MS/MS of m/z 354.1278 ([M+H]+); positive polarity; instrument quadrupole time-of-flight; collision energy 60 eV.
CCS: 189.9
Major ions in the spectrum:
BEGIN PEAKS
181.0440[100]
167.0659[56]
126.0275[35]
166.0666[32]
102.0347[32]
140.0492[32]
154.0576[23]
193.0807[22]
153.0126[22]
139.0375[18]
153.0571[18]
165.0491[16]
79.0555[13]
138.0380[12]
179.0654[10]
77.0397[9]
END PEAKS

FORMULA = C19H19N3O2S
SMILES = C(C=C)N(C(=O)COc1ccc(C#N)cc1)c1nc2c(s1)CCCC2
